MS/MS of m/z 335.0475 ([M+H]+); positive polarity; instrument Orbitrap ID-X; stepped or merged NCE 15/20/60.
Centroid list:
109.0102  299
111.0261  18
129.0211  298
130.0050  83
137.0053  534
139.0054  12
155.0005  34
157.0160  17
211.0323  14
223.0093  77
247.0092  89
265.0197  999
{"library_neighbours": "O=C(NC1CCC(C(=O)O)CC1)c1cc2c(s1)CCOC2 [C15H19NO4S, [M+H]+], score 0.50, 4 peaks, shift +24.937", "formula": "C13H11ClN6OS", "fragments": "265.0197 C12H10ClN2OS+, 247.0092 C12H8ClN2S+, 137.0053 C7H5OS+, 129.0211 C5H6ClN2+, 109.0102 C6H5S+", "smiles": "O=C(CC(c1ccsc1)n1cnnn1)Nc1ccc(Cl)cn1"}
